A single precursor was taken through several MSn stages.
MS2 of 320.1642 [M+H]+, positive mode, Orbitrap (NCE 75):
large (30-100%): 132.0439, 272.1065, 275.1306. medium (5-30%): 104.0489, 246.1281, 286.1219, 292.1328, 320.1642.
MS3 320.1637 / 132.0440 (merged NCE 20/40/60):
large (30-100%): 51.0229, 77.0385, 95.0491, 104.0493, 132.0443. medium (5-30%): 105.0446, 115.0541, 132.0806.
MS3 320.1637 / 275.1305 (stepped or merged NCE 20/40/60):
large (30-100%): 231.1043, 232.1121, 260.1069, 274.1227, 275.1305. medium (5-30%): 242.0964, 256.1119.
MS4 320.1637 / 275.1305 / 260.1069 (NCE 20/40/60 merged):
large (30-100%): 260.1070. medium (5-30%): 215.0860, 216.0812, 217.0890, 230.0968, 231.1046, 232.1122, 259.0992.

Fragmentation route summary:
C21H22NO2+, minus C13H16O gives C8H6NO+
C21H22NO2+, minus C2H5O gives C19H17NO+, minus CH3 gives C18H14NO+
1. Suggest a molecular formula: C21H21NO2
2. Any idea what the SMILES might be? Cc1cc(C)c(-c2c(O)c3cccc4c3n(c2=O)CCC4)c(C)c1
